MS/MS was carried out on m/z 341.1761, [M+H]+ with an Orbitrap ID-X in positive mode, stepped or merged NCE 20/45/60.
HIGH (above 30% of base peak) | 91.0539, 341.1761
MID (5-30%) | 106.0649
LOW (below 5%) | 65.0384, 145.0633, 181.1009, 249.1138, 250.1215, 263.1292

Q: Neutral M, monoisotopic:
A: 340.1688
Q: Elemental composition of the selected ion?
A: C22H21N4+
Q: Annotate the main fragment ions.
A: 250.1215 C15H14N4+; 249.1138 C15H13N4+; 145.0633 C8H7N3+; 106.0649 C7H8N+; 91.0539 C7H7+
Q: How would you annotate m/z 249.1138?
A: C15H13N4+
Q: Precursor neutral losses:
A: C7H8 (toluene) to 249.1138
Q: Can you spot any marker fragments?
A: 91.0539 = benzyl/tropylium
Q: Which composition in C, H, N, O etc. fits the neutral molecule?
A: C22H20N4
Q: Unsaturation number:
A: 15
Q: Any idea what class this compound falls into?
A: Benzodiazines
Q: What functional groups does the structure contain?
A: aniline nitrogen, benzene ring, pyrimidine
Q: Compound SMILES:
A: c1(NCc2ccccc2)nc(NCc2ccccc2)c2ccccc2n1
Q: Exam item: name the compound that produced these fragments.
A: DBeQ
